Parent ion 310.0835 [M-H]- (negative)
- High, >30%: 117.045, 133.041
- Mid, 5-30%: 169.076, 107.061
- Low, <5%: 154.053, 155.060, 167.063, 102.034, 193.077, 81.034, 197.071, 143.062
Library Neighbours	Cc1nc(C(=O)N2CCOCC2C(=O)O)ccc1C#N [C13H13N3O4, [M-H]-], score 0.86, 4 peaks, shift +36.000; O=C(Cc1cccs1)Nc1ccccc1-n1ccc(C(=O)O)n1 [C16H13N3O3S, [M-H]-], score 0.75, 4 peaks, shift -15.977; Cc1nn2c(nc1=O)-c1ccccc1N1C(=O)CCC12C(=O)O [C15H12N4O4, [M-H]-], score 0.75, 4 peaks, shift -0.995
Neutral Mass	311.0906
Formula	C16H13N3O4
Smiles	Cc1occc1C(=O)Nc1ccccc1-n1ccc(C(=O)O)n1
Name	1-[2-(2-methylfuran-3-amido)phenyl]-1H-pyrazole-3-carboxylic acid
Instrument	Bruker timsTOF Pro 2
Collision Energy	60 eV
Ccs	253.7
